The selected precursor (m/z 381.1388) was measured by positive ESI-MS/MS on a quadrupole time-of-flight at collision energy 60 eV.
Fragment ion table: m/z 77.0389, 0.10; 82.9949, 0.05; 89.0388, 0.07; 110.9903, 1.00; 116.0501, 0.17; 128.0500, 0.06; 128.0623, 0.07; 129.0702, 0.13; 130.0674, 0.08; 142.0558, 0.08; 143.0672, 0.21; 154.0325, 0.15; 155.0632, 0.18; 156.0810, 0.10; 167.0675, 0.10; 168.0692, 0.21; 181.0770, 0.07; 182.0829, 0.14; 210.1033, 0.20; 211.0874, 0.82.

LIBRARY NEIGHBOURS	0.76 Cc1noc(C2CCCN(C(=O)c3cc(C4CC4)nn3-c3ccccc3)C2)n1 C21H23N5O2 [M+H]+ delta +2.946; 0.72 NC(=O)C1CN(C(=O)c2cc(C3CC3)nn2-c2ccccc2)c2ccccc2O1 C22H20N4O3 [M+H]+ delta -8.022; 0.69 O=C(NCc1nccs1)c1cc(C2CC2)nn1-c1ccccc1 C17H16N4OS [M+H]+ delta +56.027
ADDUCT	[M+H]+
FORMULA	C20H20N4O2S
RDBE	13
GROUPS	amide, benzene ring, thiophene, pyrazole
SMILES	O=C(NCCNC(=O)c1cc(C2CC2)nn1-c1ccccc1)c1cccs1
